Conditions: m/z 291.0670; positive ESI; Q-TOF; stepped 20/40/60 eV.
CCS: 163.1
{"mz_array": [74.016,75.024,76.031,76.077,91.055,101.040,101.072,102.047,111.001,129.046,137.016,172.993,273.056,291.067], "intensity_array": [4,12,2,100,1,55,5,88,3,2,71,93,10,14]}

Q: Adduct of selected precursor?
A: [M+H]+
Q: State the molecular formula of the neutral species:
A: C12H16Cl2N2O2
Q: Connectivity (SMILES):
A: CC(O)CNC(=O)NC(C)c1cc(Cl)ccc1Cl
